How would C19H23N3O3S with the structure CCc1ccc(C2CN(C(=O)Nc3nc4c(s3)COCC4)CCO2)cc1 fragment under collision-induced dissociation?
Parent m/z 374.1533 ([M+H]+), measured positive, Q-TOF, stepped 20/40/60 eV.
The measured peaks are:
High (above 30% of base peak):
183.0228	192.1387	374.1538	153.0120
Mid (5-30%):
218.1176	131.0858	70.0287	119.0826	147.1047	185.0201	127.0324	91.0544
CCS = 193.9
